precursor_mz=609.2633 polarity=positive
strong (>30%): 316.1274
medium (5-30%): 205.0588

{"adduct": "[2M+Na]+", "neutral_mass": "293.1376", "formula": "C14H19N3O4", "fragments": "316.1274 C14H19N3NaO4+", "smiles": "C1CC1c1noc(CCC(=O)N2CCCCC2C(=O)O)n1", "instrument": "Bruker timsTOF Pro 2", "collision_energy": "20/40/60 eV combined", "ccs": "230.8"}
